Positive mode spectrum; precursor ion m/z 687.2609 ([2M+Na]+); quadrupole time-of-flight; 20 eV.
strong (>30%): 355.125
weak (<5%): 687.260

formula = C15H19F3N2O3
